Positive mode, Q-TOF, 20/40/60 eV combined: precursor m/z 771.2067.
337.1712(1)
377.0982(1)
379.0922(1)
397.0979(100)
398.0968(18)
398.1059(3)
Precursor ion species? [2M+Na]+
Which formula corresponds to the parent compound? C19H16F2N2O4
Index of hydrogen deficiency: 12
